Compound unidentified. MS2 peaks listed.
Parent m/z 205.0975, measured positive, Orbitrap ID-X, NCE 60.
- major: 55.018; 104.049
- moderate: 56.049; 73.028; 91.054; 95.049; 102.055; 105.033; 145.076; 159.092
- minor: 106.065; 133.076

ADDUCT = [M+H]+
FRAGMENTS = 159.092 C10H11N2+, 145.076 C9H9N2+, 104.049 C7H6N+, 56.049 C3H6N+, 55.018 C3H3O+
NEUTRAL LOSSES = CH2O2 (formic acid (or H2O + CO)) to 159.092
FORMULA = C11H12N2O2
SMILES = O=C(O)C1CN=C(c2ccccc2)NC1
